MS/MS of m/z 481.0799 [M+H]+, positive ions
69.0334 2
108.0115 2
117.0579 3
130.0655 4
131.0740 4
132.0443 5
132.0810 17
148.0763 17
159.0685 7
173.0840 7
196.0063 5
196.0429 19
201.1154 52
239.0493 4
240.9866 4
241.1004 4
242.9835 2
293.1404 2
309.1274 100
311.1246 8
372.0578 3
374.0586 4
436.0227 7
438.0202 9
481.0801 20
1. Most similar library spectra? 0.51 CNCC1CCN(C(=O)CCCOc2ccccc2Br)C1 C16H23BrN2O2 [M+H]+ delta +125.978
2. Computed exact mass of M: 480.0718
3. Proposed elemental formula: C21H25BrN2O4S
4. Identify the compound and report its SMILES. CN(C)S(=O)(=O)c1ccc2c(c1)CCCN2C(=O)CCCOc1ccc(Br)cc1
5. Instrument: Bruker timsTOF Pro 2
6. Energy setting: 20/40/60 eV combined
7. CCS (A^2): 217.1
